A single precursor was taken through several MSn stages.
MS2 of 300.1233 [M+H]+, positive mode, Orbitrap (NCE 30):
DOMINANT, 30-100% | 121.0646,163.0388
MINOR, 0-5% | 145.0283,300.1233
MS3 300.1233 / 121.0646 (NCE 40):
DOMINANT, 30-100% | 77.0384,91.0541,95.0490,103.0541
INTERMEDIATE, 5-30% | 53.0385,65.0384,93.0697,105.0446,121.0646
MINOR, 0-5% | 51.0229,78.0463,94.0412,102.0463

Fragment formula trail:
C17H18NO4+, minus C9H9NO3 gives C8H9O+
Deduce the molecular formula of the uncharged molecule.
C17H17NO4
Assigned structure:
O=C(C=Cc1ccc(O)c(O)c1)NCCc1ccc(O)cc1
Known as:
n-trans-caffeoyltyramine
Which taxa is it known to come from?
Lycium chinense, Limoniastrum guyonianum, among others
